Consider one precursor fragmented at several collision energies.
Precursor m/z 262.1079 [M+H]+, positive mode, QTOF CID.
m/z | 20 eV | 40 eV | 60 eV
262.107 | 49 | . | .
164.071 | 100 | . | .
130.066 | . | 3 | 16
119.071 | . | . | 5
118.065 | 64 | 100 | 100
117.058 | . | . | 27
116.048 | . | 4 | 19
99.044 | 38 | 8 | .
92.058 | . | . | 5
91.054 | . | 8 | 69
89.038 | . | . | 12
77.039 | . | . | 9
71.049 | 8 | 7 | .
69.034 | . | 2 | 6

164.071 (C9H10NO2+) rules the low-energy spectrum, and 118.065 (C8H8N+) rules the high-energy one.
1. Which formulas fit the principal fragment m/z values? 164.071 C9H10NO2+; 130.066 C9H8N+; 118.065 C8H8N+; 117.058 C8H7N+; 116.048 C8H6N+; 99.044 C5H7O2+; 91.054 C7H7+; 89.038 C7H5+
2. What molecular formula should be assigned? C14H15NO4
3. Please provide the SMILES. O=C(O)C1CN(C(=O)C2CCOC2)c2ccccc21
